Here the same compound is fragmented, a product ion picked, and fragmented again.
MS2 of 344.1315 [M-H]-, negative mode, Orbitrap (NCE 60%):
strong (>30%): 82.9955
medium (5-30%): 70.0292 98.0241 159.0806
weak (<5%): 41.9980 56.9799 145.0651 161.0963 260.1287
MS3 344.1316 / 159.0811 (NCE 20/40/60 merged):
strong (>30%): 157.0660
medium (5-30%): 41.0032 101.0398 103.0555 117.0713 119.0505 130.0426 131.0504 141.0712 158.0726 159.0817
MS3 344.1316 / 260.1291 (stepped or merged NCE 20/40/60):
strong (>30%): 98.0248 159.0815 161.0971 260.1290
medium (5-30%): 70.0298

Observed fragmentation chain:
C19H22NO3S-, minus C8H11NO2S gives C11H11O-
C19H22NO3S-, minus C4H4S gives C15H18NO3-
FORMULA: C19H23NO3S
SMILES: CC(O)(CNC(=O)C1(c2ccccc2)CCOCC1)c1cccs1
